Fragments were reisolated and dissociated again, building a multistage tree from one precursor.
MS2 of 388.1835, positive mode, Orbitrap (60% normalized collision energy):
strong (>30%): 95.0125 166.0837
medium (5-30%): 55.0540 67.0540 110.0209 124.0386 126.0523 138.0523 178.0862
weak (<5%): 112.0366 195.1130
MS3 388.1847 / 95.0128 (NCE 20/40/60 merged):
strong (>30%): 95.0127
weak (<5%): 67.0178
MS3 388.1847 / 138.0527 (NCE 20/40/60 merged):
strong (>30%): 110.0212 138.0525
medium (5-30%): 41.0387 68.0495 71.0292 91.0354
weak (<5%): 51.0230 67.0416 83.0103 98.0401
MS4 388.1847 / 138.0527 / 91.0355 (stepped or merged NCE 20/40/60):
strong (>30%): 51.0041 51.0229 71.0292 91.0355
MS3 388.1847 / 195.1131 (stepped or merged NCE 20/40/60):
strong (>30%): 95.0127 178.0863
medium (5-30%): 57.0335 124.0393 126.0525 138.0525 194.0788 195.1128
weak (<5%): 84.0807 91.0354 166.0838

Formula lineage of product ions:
C18H25F3N3O3+, minus C13H22F3N3O gives C5H3O2+
C18H25F3N3O3+, minus C13H18N2O3 gives C5H7F3N+, minus CH2FN gives C4H5F2+
C18H25F3N3O3+, minus C8H10F3NO gives C10H15N2O2+
{"adduct": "[M+H]+", "formula": "C18H24F3N3O3", "smiles": "O=C(NC1CCN(C(=O)c2ccco2)CC1)C1CCCN(CC(F)(F)F)C1"}
